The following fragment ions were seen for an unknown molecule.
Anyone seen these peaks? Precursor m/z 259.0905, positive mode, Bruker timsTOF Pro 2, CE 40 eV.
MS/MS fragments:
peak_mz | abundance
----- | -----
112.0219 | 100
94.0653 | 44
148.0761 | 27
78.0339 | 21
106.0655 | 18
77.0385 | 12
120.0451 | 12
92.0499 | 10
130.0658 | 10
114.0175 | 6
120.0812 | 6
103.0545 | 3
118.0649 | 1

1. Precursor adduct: [M+H]+
2. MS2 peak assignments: 148.0761 C9H10NO+, 112.0219 C5H6NS+, 106.0655 C7H8N+, 94.0653 C6H8N+, 78.0339 C5H4N+
3. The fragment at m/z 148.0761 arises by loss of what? C5H5NS
4. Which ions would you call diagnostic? 77.0385 = phenyl
5. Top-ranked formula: C14H14N2OS
6. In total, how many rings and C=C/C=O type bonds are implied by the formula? 9
7. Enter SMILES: c1cccc(SCCC(=O)Nc2ccccc2)n1
